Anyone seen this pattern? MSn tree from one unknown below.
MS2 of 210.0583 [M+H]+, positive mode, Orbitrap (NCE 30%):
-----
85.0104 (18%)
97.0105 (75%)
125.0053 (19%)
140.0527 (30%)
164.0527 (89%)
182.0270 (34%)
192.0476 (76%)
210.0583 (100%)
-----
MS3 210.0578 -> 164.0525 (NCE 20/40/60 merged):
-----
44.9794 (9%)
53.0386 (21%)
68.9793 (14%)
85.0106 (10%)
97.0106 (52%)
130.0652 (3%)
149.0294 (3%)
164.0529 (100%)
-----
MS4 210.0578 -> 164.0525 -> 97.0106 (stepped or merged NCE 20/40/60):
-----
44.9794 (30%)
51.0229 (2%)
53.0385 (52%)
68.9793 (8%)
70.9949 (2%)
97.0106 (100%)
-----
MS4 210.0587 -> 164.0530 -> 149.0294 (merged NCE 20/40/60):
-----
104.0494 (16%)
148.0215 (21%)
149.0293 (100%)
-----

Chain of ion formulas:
C10H12NO2S+ -(CH2O2)-> C9H10NS+ -(CH3)-> C8H7NS+
{"formula": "C10H11NO2S", "smiles": "O=C(O)c1sc(C2CC2)nc1C1CC1", "name": "dicyclopropyl-1,3-thiazole-5-carboxylic acid"}
